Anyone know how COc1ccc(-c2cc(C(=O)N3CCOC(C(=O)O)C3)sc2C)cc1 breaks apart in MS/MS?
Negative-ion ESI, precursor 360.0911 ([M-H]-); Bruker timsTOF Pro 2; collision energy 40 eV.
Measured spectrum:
187.022 25
188.030 100
203.054 70
Collision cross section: 190.1
